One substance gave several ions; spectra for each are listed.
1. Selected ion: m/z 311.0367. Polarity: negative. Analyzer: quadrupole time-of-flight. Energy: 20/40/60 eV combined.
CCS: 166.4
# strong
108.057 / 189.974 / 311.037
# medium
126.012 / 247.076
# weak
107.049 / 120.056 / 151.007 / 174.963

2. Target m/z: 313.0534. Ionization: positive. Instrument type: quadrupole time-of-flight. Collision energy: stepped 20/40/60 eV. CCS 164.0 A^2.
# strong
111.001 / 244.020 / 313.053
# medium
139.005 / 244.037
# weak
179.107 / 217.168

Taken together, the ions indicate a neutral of 312.0440 from 311.0367 as [M-H]-, 312.0461 from 313.0534 as [M+H]+.
What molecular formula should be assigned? C12H13ClN4O2S
What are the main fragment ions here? from the [M-H]- precursor, 189.974 C6H5ClNO2S-; 120.056 C6H6N3-; 108.057 C5H6N3-
Elucidated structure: O=S(=O)(c1cccc(Cl)c1)N1CCCC1c1nc[nH]n1
Compound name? 3-[(2R)-1-(3-chlorobenzenesulfonyl)pyrrolidin-2-yl]-1H-1,2,4-triazole
